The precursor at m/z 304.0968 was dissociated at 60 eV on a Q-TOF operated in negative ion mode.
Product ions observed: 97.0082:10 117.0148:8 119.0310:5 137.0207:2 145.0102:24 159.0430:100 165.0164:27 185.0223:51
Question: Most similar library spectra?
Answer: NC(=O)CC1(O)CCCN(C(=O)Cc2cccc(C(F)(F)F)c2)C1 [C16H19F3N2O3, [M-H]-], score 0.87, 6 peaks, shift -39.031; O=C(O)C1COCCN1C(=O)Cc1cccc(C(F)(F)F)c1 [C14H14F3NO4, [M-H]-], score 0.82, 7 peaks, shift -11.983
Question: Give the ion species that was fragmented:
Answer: [M-H]-
Question: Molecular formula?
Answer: C14H15F4NO2
Question: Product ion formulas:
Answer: 185.0223 C9H4F3O-, 159.0430 C8H6F3-, 117.0148 C8H2F-, 97.0082 C8H-
Question: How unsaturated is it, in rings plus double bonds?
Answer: 6
Question: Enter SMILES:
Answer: O=C(Cc1cccc(C(F)(F)F)c1)N1CC(F)CC1CO
Question: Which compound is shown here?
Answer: 1-[(2S,4S)-4-fluoro-2-(hydroxymethyl)pyrrolidin-1-yl]-2-[3-(trifluoromethyl)phenyl]ethan-1-one
